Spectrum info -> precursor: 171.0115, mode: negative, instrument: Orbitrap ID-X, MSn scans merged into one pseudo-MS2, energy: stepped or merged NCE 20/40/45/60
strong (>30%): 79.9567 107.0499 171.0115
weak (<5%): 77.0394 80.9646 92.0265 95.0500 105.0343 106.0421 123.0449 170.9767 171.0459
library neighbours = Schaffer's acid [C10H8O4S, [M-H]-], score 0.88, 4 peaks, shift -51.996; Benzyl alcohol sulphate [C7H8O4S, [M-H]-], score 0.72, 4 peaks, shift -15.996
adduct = [M-H]-
neutral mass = 172.0194
candidate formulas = C5H10F2S2 (-2.5 ppm), C4H6F2O5 (+2.6 ppm), C7H8O3S (-3.7 ppm)
formula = C7H8O3S
fragments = 79.9567 O3S-
groups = sulfonic acid, benzene ring
name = P-toluenesulfonic acid
smiles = S(=O)(=O)(O)c1ccc(C)cc1
